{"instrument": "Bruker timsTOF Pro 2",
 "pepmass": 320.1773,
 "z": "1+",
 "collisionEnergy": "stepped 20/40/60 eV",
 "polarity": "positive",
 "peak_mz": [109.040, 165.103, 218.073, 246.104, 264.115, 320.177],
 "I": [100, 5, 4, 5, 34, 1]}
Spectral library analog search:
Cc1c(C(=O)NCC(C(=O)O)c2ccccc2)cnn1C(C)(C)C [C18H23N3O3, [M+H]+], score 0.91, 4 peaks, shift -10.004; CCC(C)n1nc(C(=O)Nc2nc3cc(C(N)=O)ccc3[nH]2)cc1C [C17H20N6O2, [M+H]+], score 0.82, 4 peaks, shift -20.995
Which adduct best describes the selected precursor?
[M+H]+
Molecular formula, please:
C17H22FN3O2
Formula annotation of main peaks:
264.115 C13H15FN3O2+, 246.104 C13H13FN3O+, 218.073 C11H9FN3O+, 165.103 C9H13N2O+, 109.040 C5H5N2O+
Which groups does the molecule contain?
amide; benzene ring; pyrazole; aryl fluoride
Predicted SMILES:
CCOc1ccc(F)cc1NC(=O)c1cc(C)n(C(C)(C)C)n1
Putative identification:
1-tert-butyl-N-(2-ethoxy-5-fluorophenyl)-5-methyl-1H-pyrazole-3-carboxamide
